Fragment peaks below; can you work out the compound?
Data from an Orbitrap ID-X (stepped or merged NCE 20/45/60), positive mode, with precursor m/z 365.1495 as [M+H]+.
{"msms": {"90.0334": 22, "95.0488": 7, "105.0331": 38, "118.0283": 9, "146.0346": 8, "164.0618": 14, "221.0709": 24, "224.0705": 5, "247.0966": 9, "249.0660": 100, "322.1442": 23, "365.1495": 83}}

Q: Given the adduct [M+H]+, what is the neutral mass? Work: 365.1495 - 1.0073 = 364.1422 Da.
Formula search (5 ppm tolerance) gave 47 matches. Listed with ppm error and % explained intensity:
C21H20N2O4 -0.2 ppm, 97%
C12H22FN6O4P -0.5 ppm, 97%
C11H18F2N8O4 +0.9 ppm, 97%
C13H24N4O6S +1.6 ppm, 88%
C14H20N8O2S -2.1 ppm, 91%
Coverage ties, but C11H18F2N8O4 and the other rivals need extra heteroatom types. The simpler C21H20N2O4 is right (-0.2 ppm; RDBE 13).
With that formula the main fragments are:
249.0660 C15H9N2O2+, loss of C6H12O2
221.0709 C14H9N2O+, loss of C7H12O3
105.0331 C7H5O+, loss of C14H16N2O3; benzoyl
95.0488 C6H7O+, loss of C15H14N2O3
Taken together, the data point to CC(C)(C)C(=O)COC(=O)c1cccc(-c2nnc(-c3ccccc3)o2)c1 (C21H20N2O4).
